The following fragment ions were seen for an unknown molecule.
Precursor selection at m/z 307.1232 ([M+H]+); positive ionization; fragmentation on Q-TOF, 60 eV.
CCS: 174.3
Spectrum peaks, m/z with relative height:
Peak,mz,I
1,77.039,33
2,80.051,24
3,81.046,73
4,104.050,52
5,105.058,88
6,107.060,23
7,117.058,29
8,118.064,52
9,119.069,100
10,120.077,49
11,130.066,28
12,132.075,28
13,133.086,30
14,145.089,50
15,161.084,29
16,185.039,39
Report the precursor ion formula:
C14H19N4O2S+
Give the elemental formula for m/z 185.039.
C7H9N2O2S+
What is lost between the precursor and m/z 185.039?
C7H10N2
Diagnostic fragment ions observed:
77.039 = phenyl
Assigned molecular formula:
C14H18N4O2S
Structure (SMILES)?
C1CC(c2ccn[nH]2)CN(c2ccc(S(N)(=O)=O)cc2)C1
